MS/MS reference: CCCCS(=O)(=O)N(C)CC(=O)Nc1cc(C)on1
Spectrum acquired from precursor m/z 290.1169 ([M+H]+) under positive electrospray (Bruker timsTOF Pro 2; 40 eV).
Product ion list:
(85.040 24) C3H5N2O+|(98.071 23)|(99.055 100) C4H7N2O+|(108.011 11) C2H6NO2S+|(109.040 9) C5H5N2O+|(111.056 26) C5H7N2O+|(126.066 29) C5H8N3O+|(164.075 28) C6H14NO2S+
